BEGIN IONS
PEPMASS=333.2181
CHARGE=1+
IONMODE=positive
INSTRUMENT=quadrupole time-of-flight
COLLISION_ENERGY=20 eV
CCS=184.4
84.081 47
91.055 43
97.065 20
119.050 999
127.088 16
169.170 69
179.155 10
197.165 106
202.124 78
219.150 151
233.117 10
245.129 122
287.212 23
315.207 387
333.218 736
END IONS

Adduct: [M+H]+
Candidate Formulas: C19H28N2O3 (+2.5 ppm), C19H28F4 (-5.7 ppm), C24H28O (-9.6 ppm); 19 CHNOPSFCl formulas within 10 ppm
Formula: C19H28N2O3
Diagnostic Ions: 84.081 = tetrahydropyridinium (piperidine type)
Rdbe: 7
Smiles: CCCC(C)(O)C(=O)NC1CCN(C(=O)c2ccc(C)cc2)CC1
